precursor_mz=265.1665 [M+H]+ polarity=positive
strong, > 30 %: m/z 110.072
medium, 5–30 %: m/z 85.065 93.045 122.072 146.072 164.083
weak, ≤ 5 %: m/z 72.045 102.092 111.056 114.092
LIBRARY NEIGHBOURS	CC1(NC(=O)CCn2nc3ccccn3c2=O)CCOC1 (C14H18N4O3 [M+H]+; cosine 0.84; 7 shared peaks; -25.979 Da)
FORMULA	C13H20N4O2
PRECURSOR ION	C13H21N4O2+
GROUPS	amide; pyrimidine
SMILES	Cc1ccnc(NC(=O)CCNC(=O)CC(C)C)n1
INSTRUMENT	Bruker timsTOF Pro 2
COLLISION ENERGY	40 eV
CCS	164.1
